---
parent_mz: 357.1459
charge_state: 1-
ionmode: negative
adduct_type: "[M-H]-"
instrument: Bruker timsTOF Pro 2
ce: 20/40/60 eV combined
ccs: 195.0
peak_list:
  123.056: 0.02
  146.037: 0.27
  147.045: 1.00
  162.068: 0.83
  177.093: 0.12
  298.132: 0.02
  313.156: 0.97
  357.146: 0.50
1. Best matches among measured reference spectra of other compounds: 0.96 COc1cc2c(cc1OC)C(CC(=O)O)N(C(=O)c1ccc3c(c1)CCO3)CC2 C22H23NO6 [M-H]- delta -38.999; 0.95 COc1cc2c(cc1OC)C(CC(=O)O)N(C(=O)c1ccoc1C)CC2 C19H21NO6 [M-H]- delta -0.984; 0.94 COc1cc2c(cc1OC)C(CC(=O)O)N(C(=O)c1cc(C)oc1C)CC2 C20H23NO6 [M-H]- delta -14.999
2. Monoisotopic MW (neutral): 358.1529
3. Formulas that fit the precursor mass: C19H22N2O5 (+0.9 ppm), C15H26F3O4P (+3.1 ppm), C12H27N2O8P (+7.5 ppm), C16H26N2O5S (-8.6 ppm); 77 CHNOPSFCl formulas within 10 ppm
4. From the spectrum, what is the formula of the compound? C19H22N2O5
5. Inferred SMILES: COc1cc2c(cc1OC)C(CC(=O)O)N(C(=O)c1cccn1C)CC2
